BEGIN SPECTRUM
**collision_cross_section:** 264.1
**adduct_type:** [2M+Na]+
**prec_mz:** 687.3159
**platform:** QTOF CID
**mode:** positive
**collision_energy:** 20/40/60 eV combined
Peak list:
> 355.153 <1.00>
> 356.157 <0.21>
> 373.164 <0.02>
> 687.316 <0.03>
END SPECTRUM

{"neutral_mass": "332.1637", "formula": "C20H20N4O", "fragments": "355.153 C20H20N4NaO+"}
